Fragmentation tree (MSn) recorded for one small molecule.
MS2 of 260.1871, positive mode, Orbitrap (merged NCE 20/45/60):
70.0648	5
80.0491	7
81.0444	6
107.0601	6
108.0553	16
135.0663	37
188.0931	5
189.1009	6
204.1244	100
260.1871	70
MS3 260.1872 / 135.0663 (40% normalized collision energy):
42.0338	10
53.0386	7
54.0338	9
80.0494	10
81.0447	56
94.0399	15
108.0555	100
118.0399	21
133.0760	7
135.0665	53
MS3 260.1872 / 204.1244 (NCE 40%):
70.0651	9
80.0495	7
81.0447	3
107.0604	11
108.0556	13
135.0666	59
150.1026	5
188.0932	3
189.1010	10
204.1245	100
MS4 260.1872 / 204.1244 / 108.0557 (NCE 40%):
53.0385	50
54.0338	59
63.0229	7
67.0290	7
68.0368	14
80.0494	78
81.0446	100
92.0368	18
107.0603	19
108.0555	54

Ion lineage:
C14H22N5+, minus C4H8 gives C10H14N5+
- Selected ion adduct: [M+H]+
- Which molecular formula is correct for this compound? C14H21N5
- Canonical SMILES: CC(C)c1nccc(Nc2cnn(C(C)(C)C)c2)n1
